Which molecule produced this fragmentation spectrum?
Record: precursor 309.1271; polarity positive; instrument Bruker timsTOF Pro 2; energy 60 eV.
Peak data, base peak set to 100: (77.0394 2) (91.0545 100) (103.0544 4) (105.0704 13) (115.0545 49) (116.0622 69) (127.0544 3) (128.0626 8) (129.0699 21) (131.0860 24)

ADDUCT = [M+H]+
FORMULA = C15H20N2O3S
GROUPS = amide; sulfonamide; benzene ring; pyrrolidine
SMILES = Cc1cccc(C2(C(=O)N3CCC(S(N)(=O)=O)C3)CC2)c1
